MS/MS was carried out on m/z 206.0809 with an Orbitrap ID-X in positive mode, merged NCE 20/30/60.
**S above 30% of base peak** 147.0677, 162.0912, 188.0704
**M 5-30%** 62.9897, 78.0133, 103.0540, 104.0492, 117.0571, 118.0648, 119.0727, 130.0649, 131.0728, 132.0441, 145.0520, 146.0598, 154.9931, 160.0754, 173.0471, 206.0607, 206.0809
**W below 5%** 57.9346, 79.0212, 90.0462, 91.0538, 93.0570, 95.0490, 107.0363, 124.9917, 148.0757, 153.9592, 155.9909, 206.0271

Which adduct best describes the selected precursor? [M+H]+
Molecular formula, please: C11H11NO3
Please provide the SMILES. COc1ccc2[nH]c(C)c(C(=O)O)c2c1
Name: 5-Methoxy-2-methyl-1H-indole-3-carboxylic acid
